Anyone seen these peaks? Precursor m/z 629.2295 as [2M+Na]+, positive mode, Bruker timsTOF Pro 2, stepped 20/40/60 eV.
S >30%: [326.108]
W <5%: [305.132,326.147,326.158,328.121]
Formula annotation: C13H16F3N3O2
